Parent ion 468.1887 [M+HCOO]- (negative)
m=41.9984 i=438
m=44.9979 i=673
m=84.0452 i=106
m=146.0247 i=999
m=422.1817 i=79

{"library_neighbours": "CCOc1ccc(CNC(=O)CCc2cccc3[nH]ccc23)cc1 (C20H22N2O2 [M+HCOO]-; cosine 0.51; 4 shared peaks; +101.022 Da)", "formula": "C22H25N5O4", "fragments": "422.1817 C22H24N5O4-, 146.0247 C8H4NO2-, 84.0452 C4H6NO-, 41.9984 CNO-", "smiles": "CN1C(=O)CC(CNC(=O)CCCN2C(=O)c3ccccc3C2=O)C1c1nccn1C", "instrument": "Orbitrap ID-X, MSn scans merged into one pseudo-MS2", "collision_energy": "NCE 15/20/40/60 merged"}
